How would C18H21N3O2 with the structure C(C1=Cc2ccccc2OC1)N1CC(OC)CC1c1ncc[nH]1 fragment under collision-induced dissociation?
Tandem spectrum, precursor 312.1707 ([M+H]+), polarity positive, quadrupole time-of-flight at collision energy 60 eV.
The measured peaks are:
91.054 477 C7H7+
115.054 999 C9H7+
117.070 457 C9H9+
127.054 118 C10H7+
145.065 411 C10H9O+
